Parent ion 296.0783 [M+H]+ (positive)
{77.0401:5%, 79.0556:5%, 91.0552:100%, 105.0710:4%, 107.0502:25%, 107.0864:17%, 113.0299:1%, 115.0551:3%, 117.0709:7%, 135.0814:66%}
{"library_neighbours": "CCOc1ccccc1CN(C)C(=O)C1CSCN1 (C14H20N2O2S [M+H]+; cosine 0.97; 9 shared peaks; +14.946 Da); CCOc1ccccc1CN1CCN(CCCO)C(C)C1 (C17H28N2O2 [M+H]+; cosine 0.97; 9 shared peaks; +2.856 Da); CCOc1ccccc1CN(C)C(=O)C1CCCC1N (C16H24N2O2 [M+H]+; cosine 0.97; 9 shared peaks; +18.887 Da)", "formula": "C14H17NO2S2", "diagnostic_ions": "91.0552 = benzyl/tropylium, 77.0401 = phenyl", "smiles": "CCOc1ccccc1CS(=O)Cc1csc(C)n1", "name": "4-{[(2-ethoxyphenyl)methanesulfinyl]methyl}-2-methyl-1,3-thiazole", "instrument": "Bruker timsTOF Pro 2", "collision_energy": "40 eV", "ccs": "159.2"}
